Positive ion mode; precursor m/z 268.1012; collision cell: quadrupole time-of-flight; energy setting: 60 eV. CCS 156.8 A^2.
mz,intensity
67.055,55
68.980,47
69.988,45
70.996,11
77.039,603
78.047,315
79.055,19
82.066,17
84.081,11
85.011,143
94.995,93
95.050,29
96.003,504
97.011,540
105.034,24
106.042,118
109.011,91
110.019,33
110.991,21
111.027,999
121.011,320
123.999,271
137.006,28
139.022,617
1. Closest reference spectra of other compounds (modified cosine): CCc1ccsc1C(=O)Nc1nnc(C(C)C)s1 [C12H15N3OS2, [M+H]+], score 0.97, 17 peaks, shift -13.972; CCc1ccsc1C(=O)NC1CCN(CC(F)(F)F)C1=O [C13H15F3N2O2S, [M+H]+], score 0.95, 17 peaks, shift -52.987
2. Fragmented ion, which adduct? [M+H]+
3. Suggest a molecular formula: C13H17NO3S
4. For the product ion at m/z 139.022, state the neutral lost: C6H11NO2
5. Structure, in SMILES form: CCc1ccsc1C(=O)N1CCC(C)(C(=O)O)C1
